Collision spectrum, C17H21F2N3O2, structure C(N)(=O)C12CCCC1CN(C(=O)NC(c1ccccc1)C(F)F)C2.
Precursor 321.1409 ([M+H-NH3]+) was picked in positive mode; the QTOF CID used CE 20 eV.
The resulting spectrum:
strong (>30%): 293.1473 110.0971
medium (5-30%): 321.1435 222.0866 141.0523 81.0700 79.0550
weak (<5%): 141.0556
